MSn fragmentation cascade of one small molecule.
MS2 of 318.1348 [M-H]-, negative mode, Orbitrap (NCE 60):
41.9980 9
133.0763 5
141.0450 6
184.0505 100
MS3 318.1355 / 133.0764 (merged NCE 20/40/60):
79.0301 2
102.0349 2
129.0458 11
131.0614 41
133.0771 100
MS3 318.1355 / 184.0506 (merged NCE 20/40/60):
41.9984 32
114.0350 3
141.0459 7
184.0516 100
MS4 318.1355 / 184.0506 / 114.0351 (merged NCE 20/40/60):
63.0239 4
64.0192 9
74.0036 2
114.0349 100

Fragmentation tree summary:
C18H16N5O-, minus C10H7N3O gives C8H9N2-
C18H16N5O-, minus C8H10N2 gives C10H6N3O-, minus C2H2N2O gives C8H4N-
{"formula": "C18H17N5O", "smiles": "O=C(Nc1cccc(-c2ccn[nH]2)c1)c1ncnc2c1CCCC2"}
